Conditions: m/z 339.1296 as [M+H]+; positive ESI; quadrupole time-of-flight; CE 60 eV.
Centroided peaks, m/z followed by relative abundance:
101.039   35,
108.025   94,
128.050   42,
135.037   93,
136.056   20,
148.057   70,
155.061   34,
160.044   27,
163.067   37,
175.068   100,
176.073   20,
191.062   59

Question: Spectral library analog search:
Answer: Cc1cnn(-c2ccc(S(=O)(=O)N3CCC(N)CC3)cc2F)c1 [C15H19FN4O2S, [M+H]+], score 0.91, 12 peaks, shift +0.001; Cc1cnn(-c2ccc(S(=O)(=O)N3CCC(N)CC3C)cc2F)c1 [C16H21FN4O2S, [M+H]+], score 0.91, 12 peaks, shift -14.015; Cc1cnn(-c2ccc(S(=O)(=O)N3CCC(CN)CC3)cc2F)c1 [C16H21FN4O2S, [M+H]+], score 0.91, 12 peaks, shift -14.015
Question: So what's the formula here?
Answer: C15H19FN4O2S
Question: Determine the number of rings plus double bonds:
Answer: 8
Question: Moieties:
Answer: primary amine; sulfonamide; benzene ring; pyrrolidine; pyrazole; aryl fluoride
Question: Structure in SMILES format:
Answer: Cc1cnn(-c2ccc(S(=O)(=O)N3CCCC3CN)cc2F)c1
